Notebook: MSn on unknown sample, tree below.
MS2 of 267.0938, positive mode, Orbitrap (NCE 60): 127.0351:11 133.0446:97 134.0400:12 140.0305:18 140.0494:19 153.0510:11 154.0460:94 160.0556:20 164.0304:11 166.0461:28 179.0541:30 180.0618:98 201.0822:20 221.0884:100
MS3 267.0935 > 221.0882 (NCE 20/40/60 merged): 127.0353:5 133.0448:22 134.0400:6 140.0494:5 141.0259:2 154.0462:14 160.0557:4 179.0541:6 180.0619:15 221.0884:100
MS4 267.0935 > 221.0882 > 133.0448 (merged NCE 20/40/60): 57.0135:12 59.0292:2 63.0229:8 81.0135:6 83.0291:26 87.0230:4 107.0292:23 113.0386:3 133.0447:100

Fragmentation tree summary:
C13H13F2N2O2+ -(CH2O2)-> C12H11F2N2+
1. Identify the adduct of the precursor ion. [M+H]+
2. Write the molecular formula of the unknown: C13H12F2N2O2
3. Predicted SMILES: Cc1nn(-c2ccc(F)cc2F)c(C)c1CC(=O)O
